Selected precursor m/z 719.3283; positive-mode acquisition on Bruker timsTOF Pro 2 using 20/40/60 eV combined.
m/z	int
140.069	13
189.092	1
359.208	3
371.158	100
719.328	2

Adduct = [2M+Na]+
Neutral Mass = 348.1685
Formula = C18H24N2O5
Fragments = 371.158 C18H24N2NaO5+, 140.069 C5H11NNaO2+
Smiles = COc1ccc2oc(C(C)NC(=O)N3CC(O)CC3CO)c(C)c2c1
